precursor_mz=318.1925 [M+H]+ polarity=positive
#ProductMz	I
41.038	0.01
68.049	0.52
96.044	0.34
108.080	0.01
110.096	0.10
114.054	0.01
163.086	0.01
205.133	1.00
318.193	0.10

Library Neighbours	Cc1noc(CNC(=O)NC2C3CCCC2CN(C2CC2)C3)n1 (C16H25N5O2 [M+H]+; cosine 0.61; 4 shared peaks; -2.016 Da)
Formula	C16H23N5O2
Smiles	COCc1cn(C2CC3CCC(C2)N3Cc2coc(C)n2)nn1
Instrument	Orbitrap ID-X
Collision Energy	merged NCE 20/30/60
